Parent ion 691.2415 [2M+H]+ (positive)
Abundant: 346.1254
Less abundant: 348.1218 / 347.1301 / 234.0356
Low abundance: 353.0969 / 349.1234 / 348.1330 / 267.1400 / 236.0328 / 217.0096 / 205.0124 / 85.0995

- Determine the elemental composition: C14H23N3O3S2
- Annotate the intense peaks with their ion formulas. 346.1254 C14H24N3O3S2+; 234.0356 C7H12N3O2S2+
- Key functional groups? amide; sulfonamide; thiazole
- Report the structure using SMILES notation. C1Cc2nc(NS(C)(=O)=O)sc2CN1C(=O)C(C)C(C)(C)C
- Instrument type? Bruker timsTOF Pro 2
- Which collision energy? 40 eV
- CCS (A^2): 248.4
